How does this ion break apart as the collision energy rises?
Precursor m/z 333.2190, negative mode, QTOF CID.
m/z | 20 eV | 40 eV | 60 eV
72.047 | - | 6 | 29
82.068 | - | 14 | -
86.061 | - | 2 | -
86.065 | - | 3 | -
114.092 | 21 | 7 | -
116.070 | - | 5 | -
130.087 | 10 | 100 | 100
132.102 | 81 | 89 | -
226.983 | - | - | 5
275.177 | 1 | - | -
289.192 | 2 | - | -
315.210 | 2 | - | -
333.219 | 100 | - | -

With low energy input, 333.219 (C19H29N2O3-) is the prominent product ion; with high energy input, 130.087 (C6H12NO2-) is.
Ionized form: [M-H]-. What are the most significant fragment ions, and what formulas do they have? 132.102 C6H14NO2-, 130.087 C6H12NO2-, 114.092 C6H12NO-, 82.068 C5H8N-, 72.047 C3H6NO-. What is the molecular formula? C19H30N2O3. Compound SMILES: c1ccccc1C1CCC(NC(=O)N(CC(C)O)C(C)CO)CC1.
